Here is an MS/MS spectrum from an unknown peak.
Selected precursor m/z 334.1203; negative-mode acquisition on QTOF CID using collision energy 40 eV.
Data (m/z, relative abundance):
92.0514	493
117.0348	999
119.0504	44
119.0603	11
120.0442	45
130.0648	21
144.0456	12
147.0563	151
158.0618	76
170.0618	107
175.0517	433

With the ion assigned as [M-H]-, the free molecule has mass 334.1203 + 1.0073 = 335.1276.
Candidate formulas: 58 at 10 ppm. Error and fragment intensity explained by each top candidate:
C12H17N9OS -0.3 ppm, 99%
C10H19FN7O3P +1.4 ppm, 100%
C19H17N3O3 +1.7 ppm, 98%
C9H15F2N9O3 +2.9 ppm, 100%
C14H18ClN7O +4.3 ppm, 99%
Fragment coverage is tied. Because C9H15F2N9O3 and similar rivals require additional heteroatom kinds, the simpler C19H17N3O3 is chosen (+1.7 ppm; RDBE 13).
Formulas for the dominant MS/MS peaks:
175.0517 C9H7N2O2-, loss of C10H9NO
170.0618 C11H8NO-, loss of C8H8N2O2
158.0618 C10H8NO-, loss of C9H8N2O2
147.0563 C8H7N2O-, loss of C11H9NO2
120.0442 C7H6NO-, loss of C12H10N2O2
119.0504 C8H7O-, loss of C11H9N3O2
117.0348 C8H5O-, loss of C11H11N3O2
92.0514 C6H6N-, loss of C13H10N2O3
Matched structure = 2-[(4-methyl-2-phenyl-1,3-oxazol-5-yl)formamido]-N-phenylacetamide, C19H17N3O3, c1ccccc1NC(=O)CNC(=O)c1oc(-c2ccccc2)nc1C
